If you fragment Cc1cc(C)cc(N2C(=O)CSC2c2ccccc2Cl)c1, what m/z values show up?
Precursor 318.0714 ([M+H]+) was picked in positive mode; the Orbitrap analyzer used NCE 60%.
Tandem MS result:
peak_list <- data.frame(moz = c(154.9716, 132.0807, 105.0698, 134.0964, 123.0803, 244.0888, 107.0854, 147.0677, 141.0101, 113.0152, 125.0151, 119.0728, 79.0541, 163.0450, 117.0698, 95.0490, 119.0854, 208.1120, 137.0152),
  i = c(100, 25, 17, 16, 13, 10, 10, 8, 7, 5, 4, 4, 4, 4, 3, 3, 3, 3, 2),
  ann = c("C7H4ClS+", "C9H10N+", "C8H9+", "C9H12N+", NA, "C15H15ClN+", "C8H11+", "C9H9NO+", NA, "C6H6Cl+", "C7H6Cl+", "C8H9N+", "C6H7+", "C9H9NS+", "C9H9+", NA, NA, "C15H14N+", NA))
